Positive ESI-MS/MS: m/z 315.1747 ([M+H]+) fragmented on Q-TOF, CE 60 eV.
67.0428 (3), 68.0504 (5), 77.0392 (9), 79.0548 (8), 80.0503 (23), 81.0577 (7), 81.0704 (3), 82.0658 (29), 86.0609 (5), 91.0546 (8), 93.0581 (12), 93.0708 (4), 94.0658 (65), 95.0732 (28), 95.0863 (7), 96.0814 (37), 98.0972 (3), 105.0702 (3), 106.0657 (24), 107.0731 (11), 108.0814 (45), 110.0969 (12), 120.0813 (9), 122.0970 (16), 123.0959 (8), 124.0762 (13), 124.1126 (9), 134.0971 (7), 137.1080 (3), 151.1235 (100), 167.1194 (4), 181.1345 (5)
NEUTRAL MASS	314.1664
CANDIDATE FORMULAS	C23H22O (+1.1 ppm), C15H23F5O (+1.6 ppm), C13H20F2N6O (+2.4 ppm), C15H26N2O3S (+3.2 ppm); 32 CHNOPSFCl formulas within 10 ppm
FORMULA	C15H26N2O3S
FRAGMENTS	151.1235 C9H15N2+; 108.0814 C7H10N+; 96.0814 C6H10N+; 94.0658 C6H8N+; 82.0658 C5H8N+
GROUPS	secondary amine; sulfonamide; piperidine; pyrrolidine
SMILES	O=S(=O)(CCC1CC1)N1CC2(CCNCC2)C2COCC21
